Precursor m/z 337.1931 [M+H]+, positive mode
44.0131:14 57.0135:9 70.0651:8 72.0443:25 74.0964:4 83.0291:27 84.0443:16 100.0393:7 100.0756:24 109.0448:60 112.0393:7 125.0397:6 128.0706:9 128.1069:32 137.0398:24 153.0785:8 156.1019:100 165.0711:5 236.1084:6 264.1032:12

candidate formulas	C16H30FO4P (-2.2 ppm), C18H25FN2O3 (+2.7 ppm), C16H27F3N2S (+3.3 ppm); 15 CHNOPSFCl formulas within 5 ppm
formula	C18H25FN2O3
precursor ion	C18H26FN2O3+
diagnostic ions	109.0448 = fluorobenzyl; 70.0651 = pyrrolinium (proline/pyrrolidine immonium)
rdbe	7
smiles	N(CC)(CC)C(=O)CCC(=O)N1CCC(Oc2cccc(F)c2)C1
instrument	Orbitrap ID-X, MSn scans merged into one pseudo-MS2
collision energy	stepped or merged NCE 15/20/30/40/60
